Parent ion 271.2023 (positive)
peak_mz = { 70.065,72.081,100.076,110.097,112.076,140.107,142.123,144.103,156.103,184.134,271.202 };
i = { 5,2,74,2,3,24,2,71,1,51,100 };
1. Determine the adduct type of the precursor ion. [M+H]+
2. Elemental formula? C14H26N2O3
3. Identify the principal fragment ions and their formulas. 184.134 C10H18NO2+; 144.103 C7H14NO2+; 140.107 C8H14NO+; 100.076 C5H10NO+; 70.065 C4H8N+
4. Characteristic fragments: 100.076 = methylene-morpholinium
5. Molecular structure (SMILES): C1COCCN1CC(O)CN1CCOC2(CCC2)C1
6. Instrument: Bruker timsTOF Pro 2
7. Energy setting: stepped 20/40/60 eV
8. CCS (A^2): 162.1
